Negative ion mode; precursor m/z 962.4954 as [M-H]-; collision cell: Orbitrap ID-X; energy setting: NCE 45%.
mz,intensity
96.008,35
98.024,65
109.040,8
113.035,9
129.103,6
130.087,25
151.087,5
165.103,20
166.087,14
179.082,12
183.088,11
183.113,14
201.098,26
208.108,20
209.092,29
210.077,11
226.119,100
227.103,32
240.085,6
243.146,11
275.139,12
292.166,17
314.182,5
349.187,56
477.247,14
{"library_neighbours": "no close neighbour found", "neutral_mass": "963.5025", "formula": "C43H69N11O14", "fragments": "227.103 C10H15N2O4-, 226.119 C10H16N3O3-, 209.092 C10H13N2O3-, 208.108 C10H14N3O2-, 130.087 C6H12NO2-", "name": "Carcinoembryonic Antigen CEA", "smiles": "CC(C)CC(NC(=O)C(CC(N)=O)NC(=O)C(CC(C)C)NC(=O)C(CC(N)=O)NC(=O)C(C)NC(=O)CNC(=O)C(CO)NC(=O)C(CC(C)C)NC(=O)C(N)Cc1ccc(O)cc1)C(=O)O"}
